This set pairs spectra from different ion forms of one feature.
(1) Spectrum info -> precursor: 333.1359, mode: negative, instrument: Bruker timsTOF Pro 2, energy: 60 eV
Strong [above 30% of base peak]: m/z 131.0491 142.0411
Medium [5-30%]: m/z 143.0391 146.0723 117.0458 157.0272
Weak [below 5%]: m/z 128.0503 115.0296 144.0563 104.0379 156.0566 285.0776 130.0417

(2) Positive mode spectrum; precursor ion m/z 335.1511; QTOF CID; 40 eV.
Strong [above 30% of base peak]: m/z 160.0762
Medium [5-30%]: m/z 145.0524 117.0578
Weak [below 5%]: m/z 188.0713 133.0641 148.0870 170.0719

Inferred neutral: 334.1432 from 333.1359 as [M-H]-; 334.1438 from 335.1511 as [M+H]+
{"formula": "C19H18N4O2", "fragments": "from the [M-H]- precursor, 146.0723 C8H8N3-, 142.0411 C8H4N3-, 131.0491 C9H7O-, 128.0503 C9H6N-, 117.0458 C7H5N2-", "smiles": "CNc1ccc(C#N)cc1NC(=O)Cc1c[nH]c2ccc(OC)cc12"}
